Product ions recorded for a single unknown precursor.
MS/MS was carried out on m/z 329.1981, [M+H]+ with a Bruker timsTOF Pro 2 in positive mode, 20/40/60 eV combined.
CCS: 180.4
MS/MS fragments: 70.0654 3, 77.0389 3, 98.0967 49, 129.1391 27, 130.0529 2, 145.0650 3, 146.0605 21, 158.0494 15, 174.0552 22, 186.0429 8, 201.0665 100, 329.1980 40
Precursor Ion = C18H25N4O2+
Formula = C18H24N4O2
Groups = amide, methoxy, tertiary amine, benzene ring, piperidine, pyrazole
Smiles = C(=O)(c1c[nH]nc1-c1ccc(OC)cc1)N(C)C1CCN(C)CC1
